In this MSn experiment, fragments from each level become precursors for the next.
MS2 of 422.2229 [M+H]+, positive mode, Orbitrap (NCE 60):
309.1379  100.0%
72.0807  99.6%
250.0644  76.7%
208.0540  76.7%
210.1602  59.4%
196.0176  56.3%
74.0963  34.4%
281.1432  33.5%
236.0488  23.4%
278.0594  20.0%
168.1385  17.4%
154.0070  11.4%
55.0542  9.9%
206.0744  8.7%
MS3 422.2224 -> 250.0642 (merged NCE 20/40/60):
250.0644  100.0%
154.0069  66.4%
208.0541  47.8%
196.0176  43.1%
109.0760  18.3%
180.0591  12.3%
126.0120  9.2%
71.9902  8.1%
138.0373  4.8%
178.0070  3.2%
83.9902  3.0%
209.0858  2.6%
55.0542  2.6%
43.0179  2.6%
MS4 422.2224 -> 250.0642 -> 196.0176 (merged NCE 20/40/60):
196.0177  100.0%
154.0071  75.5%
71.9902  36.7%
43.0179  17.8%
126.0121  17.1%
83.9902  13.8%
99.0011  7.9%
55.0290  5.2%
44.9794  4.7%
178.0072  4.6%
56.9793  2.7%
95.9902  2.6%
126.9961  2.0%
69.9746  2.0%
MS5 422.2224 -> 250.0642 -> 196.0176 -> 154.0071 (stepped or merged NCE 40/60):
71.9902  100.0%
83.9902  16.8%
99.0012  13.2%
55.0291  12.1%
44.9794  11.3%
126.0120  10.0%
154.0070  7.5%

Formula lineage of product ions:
C20H32N5O3S+ -(C9H20N2O)-> C11H12N3O2S+ -(C4H6)-> C7H6N3O2S+ -(C2H2O)-> C5H4N3OS+
Formula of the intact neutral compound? C20H31N5O3S
Compound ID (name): N-BUTYL-1-[4-ACETAMIDO-5-(PYRROLIDINE-1-CARBONYL)-1,3-THIAZOL-2-YL]PIPERIDINE-4-CARBOXAMIDE
SMILES: CCCCNC(=O)C1CCN(c2nc(NC(C)=O)c(C(=O)N3CCCC3)s2)CC1
